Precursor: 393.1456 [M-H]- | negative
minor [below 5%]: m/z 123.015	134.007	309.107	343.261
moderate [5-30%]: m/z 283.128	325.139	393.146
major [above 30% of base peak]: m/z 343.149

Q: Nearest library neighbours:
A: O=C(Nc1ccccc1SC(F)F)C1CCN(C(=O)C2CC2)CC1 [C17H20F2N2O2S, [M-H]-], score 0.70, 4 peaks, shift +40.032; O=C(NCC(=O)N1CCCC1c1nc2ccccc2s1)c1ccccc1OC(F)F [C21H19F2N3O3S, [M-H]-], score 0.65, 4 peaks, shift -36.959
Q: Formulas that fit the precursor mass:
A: C12H26ClF3N6OS (-0.2 ppm), C20H24F2N2O2S (+0.6 ppm), C11H25ClF2N6O5 (-3.6 ppm), C19H26N2O5S (-8.5 ppm); 135 CHNOPSFCl formulas within 10 ppm
Q: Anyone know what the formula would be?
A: C20H24F2N2O2S
Q: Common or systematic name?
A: N-{2-[(difluoromethyl)sulfanyl]phenyl}-3-acetamidoadamantane-1-carboxamide
Q: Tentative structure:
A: C1C2CC3CC(NC(C)=O)(C2)CC1(C(=O)Nc1ccccc1SC(F)F)C3
Q: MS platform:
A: Bruker timsTOF Pro 2
Q: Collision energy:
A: 20/40/60 eV combined
Q: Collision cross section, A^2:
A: 191.3
